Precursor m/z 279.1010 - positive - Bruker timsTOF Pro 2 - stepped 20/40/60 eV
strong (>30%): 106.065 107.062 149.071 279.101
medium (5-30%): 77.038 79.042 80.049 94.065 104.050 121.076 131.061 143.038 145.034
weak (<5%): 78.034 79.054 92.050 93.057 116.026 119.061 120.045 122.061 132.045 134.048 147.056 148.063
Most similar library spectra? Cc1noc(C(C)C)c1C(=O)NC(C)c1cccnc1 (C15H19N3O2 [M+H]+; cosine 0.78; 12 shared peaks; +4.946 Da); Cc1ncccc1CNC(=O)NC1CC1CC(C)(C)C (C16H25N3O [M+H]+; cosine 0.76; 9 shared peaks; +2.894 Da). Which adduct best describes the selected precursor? [M+H]+. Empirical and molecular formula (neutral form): C13H15ClN4O. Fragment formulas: 149.071 C8H9N2O+; 143.038 C6H8ClN2+; 131.061 C8H7N2+; 121.076 C7H9N2+; 94.065 C6H8N+; 80.049 C5H6N+; 79.042 C5H5N+; 77.038 C6H5+. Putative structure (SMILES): C(C(=O)NCc1ccncc1)n1nc(C)c(Cl)c1C.
